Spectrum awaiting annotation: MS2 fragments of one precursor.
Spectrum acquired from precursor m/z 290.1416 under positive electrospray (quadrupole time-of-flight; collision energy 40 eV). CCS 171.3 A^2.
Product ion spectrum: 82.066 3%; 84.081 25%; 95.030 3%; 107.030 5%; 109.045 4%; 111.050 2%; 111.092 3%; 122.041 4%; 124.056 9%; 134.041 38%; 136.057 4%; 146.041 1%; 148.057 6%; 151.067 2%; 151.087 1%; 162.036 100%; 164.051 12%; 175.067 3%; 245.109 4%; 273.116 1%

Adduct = [M+H]+
Formula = C14H16FN5O
Smiles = NCC1CCCN1C(=O)c1cn(-c2ccc(F)cc2)nn1
Name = 1-{1-[1-(4-fluorophenyl)-1H-1,2,3-triazole-4-carbonyl]pyrrolidin-2-yl}methanamine
